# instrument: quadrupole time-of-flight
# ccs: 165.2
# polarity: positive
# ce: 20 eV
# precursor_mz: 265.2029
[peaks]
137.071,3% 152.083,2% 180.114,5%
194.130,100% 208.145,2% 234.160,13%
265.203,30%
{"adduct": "[M+H]+", "candidate_formulas": "C11H25FN4O2 (-2.0 ppm), C14H24N4O (+2.3 ppm), C12H29N2O2P (-3.9 ppm), C13H28O5 (+7.4 ppm), C7H21FN10 (+8.2 ppm); 6 CHNOPSFCl formulas within 10 ppm", "formula": "C14H24N4O", "fragments": "234.160 C13H20N3O+; 194.130 C10H16N3O+; 180.114 C9H14N3O+", "smiles": "CC(C)n1ccc(C(=O)N2CCN(C)C(C)(C)C2)n1"}
